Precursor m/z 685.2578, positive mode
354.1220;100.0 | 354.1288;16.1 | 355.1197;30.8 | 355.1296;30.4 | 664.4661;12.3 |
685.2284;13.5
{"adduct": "[2M+Na]+", "formula": "C17H18FN3O3", "instrument": "Bruker timsTOF Pro 2", "collision_energy": "20 eV"}
